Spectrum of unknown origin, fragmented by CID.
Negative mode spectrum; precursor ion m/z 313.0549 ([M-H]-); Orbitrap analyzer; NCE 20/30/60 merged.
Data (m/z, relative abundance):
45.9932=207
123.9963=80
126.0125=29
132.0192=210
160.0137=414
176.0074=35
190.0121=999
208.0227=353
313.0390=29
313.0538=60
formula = C12H9F3N4O3
groups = amide; nitro; benzene ring; pyrazole; trifluoromethyl
smiles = Cn1ccc(NC(=O)c2ccc(C(F)(F)F)cc2[N+](=O)[O-])n1
name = N-(1-methyl-1H-pyrazol-3-yl)-2-nitro-4-(trifluoromethyl)benzamide
